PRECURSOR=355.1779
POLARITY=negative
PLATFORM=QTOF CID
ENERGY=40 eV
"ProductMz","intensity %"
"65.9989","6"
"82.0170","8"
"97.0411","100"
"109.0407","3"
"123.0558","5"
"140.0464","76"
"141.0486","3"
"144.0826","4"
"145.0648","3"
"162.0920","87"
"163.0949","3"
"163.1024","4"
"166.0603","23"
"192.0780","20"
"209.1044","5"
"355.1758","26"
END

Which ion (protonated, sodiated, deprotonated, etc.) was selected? [M-H]-
Candidate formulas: C11H26ClFN8O2 (+0.1 ppm), C19H24N4O3 (+0.9 ppm), C12H24N10OS (-1.0 ppm), C11H28N6O5S (+2.8 ppm), C11H25FN6O6 (+9.0 ppm); 52 CHNOPSFCl formulas within 10 ppm
MolecularFormula: C19H24N4O3
SMILES: CC(CC(=O)NC1CC(NC(=O)c2cc(O)n(C)n2)C1)c1ccccc1
